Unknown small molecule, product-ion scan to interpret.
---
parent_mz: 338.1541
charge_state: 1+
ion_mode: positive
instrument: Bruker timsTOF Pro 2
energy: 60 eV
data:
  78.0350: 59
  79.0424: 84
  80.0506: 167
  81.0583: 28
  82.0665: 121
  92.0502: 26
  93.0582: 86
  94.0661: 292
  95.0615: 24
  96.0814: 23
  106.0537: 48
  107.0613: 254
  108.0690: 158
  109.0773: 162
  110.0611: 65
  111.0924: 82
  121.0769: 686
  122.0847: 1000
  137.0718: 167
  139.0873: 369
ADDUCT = [M+H]+
NEUTRAL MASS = 337.1460
PRECURSOR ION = C16H24N3O3S+
FORMULA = C16H23N3O3S
SMILES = CN(C)c1ccc(S(=O)(=O)N2CC3(CCC3)C3COCC32)cn1
